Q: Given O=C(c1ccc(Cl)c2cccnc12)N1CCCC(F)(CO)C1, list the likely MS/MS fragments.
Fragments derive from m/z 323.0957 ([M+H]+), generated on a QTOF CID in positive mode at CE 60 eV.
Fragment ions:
strong (>30%): 162.012 127.042 126.035 [C6H5FNO+] 190.006
weak (<5%): 154.041 99.024 [C5H4FO+] 135.001
